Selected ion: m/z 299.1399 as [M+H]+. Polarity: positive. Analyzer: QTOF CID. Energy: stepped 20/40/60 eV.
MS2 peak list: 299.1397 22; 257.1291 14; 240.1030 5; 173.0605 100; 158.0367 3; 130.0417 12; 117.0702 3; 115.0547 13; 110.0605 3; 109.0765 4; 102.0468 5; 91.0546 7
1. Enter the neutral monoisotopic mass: 298.1317
2. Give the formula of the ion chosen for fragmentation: C17H19N2O3+
3. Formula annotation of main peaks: 257.1291 C15H17N2O2+; 173.0605 C11H9O2+; 115.0547 C9H7+
4. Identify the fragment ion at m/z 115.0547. C9H7+
5. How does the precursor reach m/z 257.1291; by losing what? C2H2O
6. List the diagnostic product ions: 91.0546 = benzyl/tropylium
7. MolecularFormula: C17H18N2O3
8. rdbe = 10
9. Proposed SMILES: CCc1ccc2occ(C(=O)NCc3oc(C)nc3C)c2c1
